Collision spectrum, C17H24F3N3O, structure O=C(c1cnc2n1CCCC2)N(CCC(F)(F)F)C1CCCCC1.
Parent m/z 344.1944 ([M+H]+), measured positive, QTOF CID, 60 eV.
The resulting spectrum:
masses = [149.0716,123.0922,262.1172,81.0456,107.0246,82.0533,121.0767,122.0841,94.0658,166.0983,178.0982,121.0403,220.0702,148.0878,240.0955,108.0690,95.0627,79.0301,109.0396,242.1104]
heights = [100,92,48,39,37,22,14,13,12,10,6,5,5,4,4,4,4,3,3,2]
Ion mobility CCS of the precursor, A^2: 179.6
